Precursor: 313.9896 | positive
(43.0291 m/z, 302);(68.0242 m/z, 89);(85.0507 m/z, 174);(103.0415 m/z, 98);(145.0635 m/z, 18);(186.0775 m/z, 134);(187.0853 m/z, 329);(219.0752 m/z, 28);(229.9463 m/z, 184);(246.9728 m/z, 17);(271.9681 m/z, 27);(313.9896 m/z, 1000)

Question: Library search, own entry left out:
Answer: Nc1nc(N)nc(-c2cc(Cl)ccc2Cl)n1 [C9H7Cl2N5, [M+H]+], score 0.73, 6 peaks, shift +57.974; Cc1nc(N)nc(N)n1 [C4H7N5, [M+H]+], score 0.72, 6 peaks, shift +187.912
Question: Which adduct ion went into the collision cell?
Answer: [M+H]+
Question: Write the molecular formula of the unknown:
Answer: C9H8IN5
Question: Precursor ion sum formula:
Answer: C9H9IN5+
Question: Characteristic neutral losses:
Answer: I (an iodine radical) to 187.0853; HI (hydrogen iodide) to 186.0775
Question: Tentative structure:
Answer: Nc1nc(N)nc(-c2ccc(I)cc2)n1
Question: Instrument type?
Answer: Orbitrap ID-X
Question: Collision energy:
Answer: merged NCE 20/45/60
